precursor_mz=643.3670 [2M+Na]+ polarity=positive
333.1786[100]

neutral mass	310.1893
formula	C16H26N2O4
fragments	333.1786 C16H26N2NaO4+
instrument	Bruker timsTOF Pro 2
collision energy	20 eV
ccs	250.7
